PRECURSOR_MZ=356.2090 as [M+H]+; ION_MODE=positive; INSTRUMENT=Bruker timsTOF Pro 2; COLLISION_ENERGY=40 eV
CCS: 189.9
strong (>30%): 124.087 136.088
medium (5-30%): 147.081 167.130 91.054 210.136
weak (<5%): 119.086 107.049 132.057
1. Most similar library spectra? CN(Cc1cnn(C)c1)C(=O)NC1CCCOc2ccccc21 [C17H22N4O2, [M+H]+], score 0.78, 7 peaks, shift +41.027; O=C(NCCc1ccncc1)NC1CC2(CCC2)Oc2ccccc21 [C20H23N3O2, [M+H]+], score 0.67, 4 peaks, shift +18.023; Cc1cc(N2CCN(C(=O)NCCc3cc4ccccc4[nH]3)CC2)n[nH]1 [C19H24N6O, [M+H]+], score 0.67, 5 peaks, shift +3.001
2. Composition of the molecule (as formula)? C19H25N5O2
3. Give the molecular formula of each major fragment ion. 210.136 C9H16N5O+, 167.130 C8H15N4+, 147.081 C10H11O+, 136.088 C7H10N3+, 124.087 C6H10N3+, 119.086 C9H11+, 91.054 C7H7+
4. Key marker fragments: 91.054 = benzyl/tropylium
5. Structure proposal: CN(Cc1nnc(C2CC2)n1C)C(=O)NC1CCCOc2ccccc21
